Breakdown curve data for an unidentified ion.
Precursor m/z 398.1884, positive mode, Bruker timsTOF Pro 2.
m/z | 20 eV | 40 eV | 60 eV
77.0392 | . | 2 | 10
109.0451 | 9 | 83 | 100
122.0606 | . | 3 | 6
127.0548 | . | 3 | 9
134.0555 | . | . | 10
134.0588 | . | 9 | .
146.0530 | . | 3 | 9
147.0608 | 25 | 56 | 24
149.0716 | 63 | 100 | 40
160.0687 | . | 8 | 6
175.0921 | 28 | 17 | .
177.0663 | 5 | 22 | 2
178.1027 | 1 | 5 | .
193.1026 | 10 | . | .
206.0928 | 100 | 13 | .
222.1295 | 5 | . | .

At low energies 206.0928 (C10H12N3O2+) dominates the spectrum; 109.0451 (C7H6F+) does so at high energies.
Which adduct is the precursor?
[M+H]+
Label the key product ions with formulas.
206.0928 C10H12N3O2+; 193.1026 C12H14FO+; 177.0663 C9H9N2O2+; 175.0921 C12H12F+; 147.0608 C10H8F+; 109.0451 C7H6F+
Neutral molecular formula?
C22H24FN3O3
Which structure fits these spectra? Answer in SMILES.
COc1ccc(-c2noc(CNC3(Cc4ccc(F)cc4)CCOCC3)n2)cc1
